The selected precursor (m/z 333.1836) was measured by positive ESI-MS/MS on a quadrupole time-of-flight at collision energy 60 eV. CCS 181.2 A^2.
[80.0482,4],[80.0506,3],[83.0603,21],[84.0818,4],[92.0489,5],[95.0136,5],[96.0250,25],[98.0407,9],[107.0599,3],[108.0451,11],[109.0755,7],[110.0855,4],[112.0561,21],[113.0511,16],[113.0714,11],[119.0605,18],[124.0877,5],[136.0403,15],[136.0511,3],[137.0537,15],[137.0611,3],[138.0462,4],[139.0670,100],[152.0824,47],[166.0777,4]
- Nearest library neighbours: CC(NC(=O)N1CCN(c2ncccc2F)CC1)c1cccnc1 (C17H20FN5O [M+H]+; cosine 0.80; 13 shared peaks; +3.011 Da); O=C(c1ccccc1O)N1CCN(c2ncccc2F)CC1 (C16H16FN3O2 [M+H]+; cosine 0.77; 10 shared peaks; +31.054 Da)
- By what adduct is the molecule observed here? [M+H]+
- Formula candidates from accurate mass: C16H21FN6O (+0.7 ppm), C12H26F2N2O6 (+1.3 ppm), C18H25ClN4 (-1.4 ppm); 33 CHNOPSFCl formulas within 10 ppm
- Elemental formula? C16H21FN6O
- Note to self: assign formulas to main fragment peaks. 152.0824 C7H10N3O+; 139.0670 C7H8FN2+; 119.0605 C7H7N2+; 113.0714 C5H9N2O+; 113.0511 C5H6FN2+; 98.0407 C5H5FN+; 96.0250 C5H3FN+; 83.0603 C4H7N2+
- Substructures: urea, pyridine, piperazine, pyrazole, aryl fluoride
- Output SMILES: Cc1nn(C)c(C)c1NC(=O)N1CCN(c2ncccc2F)CC1
